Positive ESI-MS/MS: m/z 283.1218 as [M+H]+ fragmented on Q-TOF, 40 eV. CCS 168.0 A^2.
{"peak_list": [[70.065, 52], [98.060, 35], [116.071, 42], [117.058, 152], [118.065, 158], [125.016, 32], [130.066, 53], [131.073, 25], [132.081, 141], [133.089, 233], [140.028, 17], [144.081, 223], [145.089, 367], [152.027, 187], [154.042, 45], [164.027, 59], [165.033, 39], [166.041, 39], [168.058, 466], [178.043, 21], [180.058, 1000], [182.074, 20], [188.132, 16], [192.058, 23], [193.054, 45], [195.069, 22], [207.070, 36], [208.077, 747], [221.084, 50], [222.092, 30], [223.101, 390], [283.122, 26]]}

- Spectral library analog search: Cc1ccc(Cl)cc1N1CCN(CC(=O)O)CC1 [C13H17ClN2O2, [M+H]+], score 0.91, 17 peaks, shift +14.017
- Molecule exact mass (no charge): 282.1135
- Formula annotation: C14H19ClN2O2
- Which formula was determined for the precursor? C14H20ClN2O2+
- Which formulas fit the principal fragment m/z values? 223.101 C12H16ClN2+, 180.058 C10H11ClN+, 168.058 C9H11ClN+
- Structure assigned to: 3-[4-(5-chloro-2-methylphenyl)piperazin-1-yl]propanoic acid
- Annotation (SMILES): Cc1ccc(Cl)cc1N1CCN(CCC(=O)O)CC1
